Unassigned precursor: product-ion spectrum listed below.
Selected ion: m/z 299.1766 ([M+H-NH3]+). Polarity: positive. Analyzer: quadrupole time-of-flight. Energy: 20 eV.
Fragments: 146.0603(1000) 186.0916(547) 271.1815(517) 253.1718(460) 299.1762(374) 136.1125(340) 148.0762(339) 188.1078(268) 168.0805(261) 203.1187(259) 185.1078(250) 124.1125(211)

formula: C18H25N3O2
smiles: Cc1cccc(NCC(=O)N(C2CCCC2)C2CC2)c1C(N)=O
